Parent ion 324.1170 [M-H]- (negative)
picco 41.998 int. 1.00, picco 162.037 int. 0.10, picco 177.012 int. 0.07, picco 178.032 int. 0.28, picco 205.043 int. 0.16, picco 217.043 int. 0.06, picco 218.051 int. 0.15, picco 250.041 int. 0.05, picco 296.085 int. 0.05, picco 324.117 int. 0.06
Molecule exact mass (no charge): 325.1249. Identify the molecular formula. C18H19N3OS. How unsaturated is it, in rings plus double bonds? 11. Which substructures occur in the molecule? aniline nitrogen; benzene ring; thiophene; pyrimidine. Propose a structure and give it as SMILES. Cc1ccc(NCc2nc3sc4c(c3c(=O)[nH]2)CCCC4)cc1. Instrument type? Orbitrap ID-X. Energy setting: NCE 60%.
